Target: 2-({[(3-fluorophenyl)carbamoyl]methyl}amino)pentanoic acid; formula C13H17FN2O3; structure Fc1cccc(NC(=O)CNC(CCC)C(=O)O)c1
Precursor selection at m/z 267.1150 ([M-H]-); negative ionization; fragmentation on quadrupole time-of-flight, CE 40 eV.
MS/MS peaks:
90.035 7
101.061 3
110.041 100
150.036 30
167.063 23
Collision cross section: 161.2
